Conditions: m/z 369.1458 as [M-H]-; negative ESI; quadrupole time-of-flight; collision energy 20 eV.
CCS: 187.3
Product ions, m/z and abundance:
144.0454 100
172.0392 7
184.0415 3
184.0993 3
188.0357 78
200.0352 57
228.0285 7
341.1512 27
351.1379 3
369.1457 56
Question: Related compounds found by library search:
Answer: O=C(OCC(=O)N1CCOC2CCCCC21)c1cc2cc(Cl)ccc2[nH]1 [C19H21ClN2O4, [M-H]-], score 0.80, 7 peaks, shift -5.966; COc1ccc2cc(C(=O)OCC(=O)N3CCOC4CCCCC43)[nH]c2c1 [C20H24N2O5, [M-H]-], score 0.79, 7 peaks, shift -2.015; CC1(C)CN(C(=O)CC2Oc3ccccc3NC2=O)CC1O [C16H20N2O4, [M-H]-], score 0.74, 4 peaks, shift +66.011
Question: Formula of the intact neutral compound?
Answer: C20H22N2O5
Question: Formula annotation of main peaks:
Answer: 341.1512 C19H21N2O4-; 200.0352 C11H6NO3-; 188.0357 C10H6NO3-; 144.0454 C9H6NO-
Question: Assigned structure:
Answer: C(OC(=O)c1cc2ccccc2c(=O)[nH]1)C(=O)N1CCOC2CCCCC21
